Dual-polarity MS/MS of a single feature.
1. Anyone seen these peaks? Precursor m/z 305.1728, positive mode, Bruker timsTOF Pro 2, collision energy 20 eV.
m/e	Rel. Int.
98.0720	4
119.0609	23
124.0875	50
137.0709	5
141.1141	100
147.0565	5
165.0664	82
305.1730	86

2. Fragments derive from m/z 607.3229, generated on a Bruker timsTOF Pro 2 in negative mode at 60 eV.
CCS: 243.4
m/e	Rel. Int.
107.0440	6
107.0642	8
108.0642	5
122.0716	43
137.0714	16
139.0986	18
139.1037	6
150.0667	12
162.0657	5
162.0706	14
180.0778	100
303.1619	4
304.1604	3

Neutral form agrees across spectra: 304.1655 from 305.1728 as [M+H]+, 304.1651 from 607.3229 as [2M-H]-.
Q: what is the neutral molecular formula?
C14H20N6O2
Which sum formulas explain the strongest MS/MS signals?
from the [M+H]+ precursor, 165.0664 C8H9N2O2+, 147.0565 C8H7N2O+, 141.1141 C6H13N4+, 124.0875 C6H10N3+, 119.0609 C7H7N2+
Annotation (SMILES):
CCc1nc(C(C)NC(=O)c2c[nH]nc2C2CCOC2)n[nH]1
